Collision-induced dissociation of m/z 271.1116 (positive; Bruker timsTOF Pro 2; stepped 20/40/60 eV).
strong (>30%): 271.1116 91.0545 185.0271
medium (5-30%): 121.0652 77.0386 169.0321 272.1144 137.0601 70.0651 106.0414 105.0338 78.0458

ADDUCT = [M+H]+
FORMULA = C12H18N2O3S
SMILES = COc1ccc(S(=O)(=O)NC2CCNC2)cc1C
